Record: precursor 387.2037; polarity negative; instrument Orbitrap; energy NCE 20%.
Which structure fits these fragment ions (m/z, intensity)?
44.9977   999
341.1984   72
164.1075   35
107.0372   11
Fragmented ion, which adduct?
[M+HCOO]-
Determine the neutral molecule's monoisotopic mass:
342.2056
Candidate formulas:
C19H26N4O2 (-0.2 ppm), C12H26N10S (-2.2 ppm), C14H26F4N4O (+3.6 ppm); 17 CHNOPSFCl formulas within 5 ppm
Assigned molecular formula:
C19H26N4O2
What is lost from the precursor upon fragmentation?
CH2O2 (formic acid from the adduct) to 341.1984
Any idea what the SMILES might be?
CCCCOc1ccc(NC(=O)NCc2cnn3c2CCCC3)cc1
